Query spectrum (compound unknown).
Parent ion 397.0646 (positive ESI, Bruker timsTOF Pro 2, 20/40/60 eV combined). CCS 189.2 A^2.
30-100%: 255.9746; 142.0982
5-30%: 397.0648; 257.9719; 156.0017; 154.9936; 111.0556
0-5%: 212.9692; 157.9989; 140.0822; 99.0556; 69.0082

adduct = [M+H]+
neutral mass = 396.0572
formula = C15H14ClFN6O2S
smiles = O=C(Nc1nnc(-c2ccc(Cl)cc2F)s1)N1CCN2C(=O)NCC2C1
